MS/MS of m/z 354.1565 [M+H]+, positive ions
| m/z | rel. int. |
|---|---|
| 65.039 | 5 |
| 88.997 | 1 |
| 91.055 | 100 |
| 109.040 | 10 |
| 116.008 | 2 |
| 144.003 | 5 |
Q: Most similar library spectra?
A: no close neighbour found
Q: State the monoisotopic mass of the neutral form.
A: 353.1488
Q: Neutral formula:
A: C18H19N5O3
Q: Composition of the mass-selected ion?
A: C18H20N5O3+
Q: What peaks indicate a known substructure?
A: 91.055 = benzyl/tropylium
Q: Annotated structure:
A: Cc1c(C(=O)N2CCOCC2c2ncon2)cnn1Cc1ccccc1
Q: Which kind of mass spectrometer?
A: Bruker timsTOF Pro 2
Q: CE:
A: 60 eV
Q: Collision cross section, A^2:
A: 186.3
